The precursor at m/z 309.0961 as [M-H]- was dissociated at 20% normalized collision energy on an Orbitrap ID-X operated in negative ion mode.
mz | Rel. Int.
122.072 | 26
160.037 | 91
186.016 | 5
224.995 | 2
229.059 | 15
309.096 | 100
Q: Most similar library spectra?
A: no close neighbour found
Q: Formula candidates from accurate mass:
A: C10H18F4O6 (-1.9 ppm), C14H13F3N4O (-2.5 ppm), C14H19ClN4S (+4.8 ppm); 23 CHNOPSFCl formulas within 5 ppm
Q: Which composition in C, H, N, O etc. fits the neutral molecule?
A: C14H13F3N4O
Q: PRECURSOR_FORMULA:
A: C14H12F3N4O-
Q: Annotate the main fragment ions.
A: 160.037 C7H5F3N-, 122.072 C6H8N3-
Q: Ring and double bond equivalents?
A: 9
Q: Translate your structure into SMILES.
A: O=C(Nc1ccccc1C(F)(F)F)N1CCn2cncc2C1
